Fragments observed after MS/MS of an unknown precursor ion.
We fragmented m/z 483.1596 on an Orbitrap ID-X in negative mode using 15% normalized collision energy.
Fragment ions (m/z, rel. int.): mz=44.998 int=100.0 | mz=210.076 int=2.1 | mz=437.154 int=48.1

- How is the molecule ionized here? [M+HCOO]-
- Neutral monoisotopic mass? 438.1613
- What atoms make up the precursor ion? C25H27N2O6S-
- Give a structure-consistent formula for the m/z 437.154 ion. C24H25N2O4S-
- Elemental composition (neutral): C24H26N2O4S
- Unsaturation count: 13
- Substructure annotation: amide; methoxy; aniline nitrogen; benzene ring; thiophene
- Inferred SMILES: COc1cc(C(=O)NCC(c2cccs2)N2CCc3ccccc32)cc(OC)c1OC
